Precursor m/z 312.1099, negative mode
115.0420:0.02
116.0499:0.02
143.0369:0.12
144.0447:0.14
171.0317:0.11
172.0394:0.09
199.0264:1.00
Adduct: [M-H]-
Formula: C15H15N5O3
Groups: ketone; benzene ring; pyridine
Smiles: [nH]1nnc(C(=O)c2c(O)c3ccccc3n(CCCC)c2=O)n1
Instrument: Orbitrap ID-X
Collision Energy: 60% (normalized)
